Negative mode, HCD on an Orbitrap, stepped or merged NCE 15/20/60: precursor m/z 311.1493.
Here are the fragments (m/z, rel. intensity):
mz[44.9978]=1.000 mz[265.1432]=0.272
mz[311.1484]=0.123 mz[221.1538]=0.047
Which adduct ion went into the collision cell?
[M+HCOO]-
Composition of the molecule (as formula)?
C15H22O4
Q: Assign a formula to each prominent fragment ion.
265.1432 C15H21O4-; 221.1538 C14H21O2-; 44.9978 CHO2-
Which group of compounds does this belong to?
Lipids and lipid-like molecules > Prenol lipids > Terpene lactones
Classify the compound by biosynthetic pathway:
Terpenoids > Sesquiterpenoids
What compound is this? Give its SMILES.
CC1(C)CC2C(O)C3=C(CC(C)(O)C2C1)C(=O)OC3
Compound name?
5,9-dihydroxy-5,7,7-trimethyl-4,5a,6,8,8a,9-hexahydro-1H-azuleno[5,6-c]furan-3-one
What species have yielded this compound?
Lactarius vellereus, Lactarius piperatus, Russula sardonia and 6 more
